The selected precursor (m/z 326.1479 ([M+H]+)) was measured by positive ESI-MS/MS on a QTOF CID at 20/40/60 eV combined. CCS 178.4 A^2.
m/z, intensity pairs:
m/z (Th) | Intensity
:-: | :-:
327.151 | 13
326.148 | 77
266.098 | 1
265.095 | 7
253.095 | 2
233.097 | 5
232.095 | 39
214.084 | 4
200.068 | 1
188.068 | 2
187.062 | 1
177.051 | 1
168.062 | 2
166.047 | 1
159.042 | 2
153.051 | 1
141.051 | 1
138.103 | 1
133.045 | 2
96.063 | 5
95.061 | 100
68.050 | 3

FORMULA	C16H18F3N3O
SMILES	FC(F)(F)c1cccc(C2CN(Cc3n[nH]cc3C)CCO2)c1
